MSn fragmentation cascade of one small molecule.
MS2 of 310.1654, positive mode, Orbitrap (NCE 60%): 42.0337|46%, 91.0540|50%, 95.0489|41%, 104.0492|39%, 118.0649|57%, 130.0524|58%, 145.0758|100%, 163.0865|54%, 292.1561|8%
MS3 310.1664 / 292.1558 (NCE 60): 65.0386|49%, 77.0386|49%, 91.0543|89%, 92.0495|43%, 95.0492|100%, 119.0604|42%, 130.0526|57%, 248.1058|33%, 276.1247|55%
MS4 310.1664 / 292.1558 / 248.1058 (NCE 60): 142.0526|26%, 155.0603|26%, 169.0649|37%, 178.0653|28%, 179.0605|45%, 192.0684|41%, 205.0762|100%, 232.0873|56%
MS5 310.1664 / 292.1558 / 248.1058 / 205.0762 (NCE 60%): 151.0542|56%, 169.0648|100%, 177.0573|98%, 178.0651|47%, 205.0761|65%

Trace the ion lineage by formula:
C17H20N5O+, minus H2O gives C17H18N5+, minus C2H6N gives C15H12N4+, minus CH3N2 gives C14H9N2+
Identify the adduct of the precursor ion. [M+H]+
Deduce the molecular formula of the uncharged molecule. C17H19N5O
Suggested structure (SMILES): c1c(C#N)cc(N(C)C)cc1C(=O)Nc1n[nH]c(C2CC2)c1C
